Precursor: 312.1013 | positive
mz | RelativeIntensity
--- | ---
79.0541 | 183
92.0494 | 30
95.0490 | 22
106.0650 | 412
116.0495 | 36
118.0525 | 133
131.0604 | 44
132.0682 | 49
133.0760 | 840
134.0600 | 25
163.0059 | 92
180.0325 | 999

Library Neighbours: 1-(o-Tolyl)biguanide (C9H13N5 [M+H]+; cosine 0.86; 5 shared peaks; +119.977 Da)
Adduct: [M+H]+
Candidate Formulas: C7H16F3N3O7 (0.0 ppm), C16H14ClN5 (+0.8 ppm), C8H12F3N7O3 (-4.3 ppm), C16H16F3NS (-4.9 ppm); 22 CHNOPSFCl formulas within 5 ppm
Formula: C16H14ClN5
Fragments: 180.0325 C8H7ClN3+; 163.0059 C8H4ClN2+; 133.0760 C8H9N2+; 118.0525 C7H6N2+; 106.0650 C7H8N+
Groups: benzene ring, pyrrolidine, pyrazole, pyrimidine, aryl chloride
Smiles: c1nc(N2C3CCC2c2cn[nH]c2C3)c2cc(Cl)ccc2n1
Instrument: Orbitrap ID-X
Collision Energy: 60% (normalized)
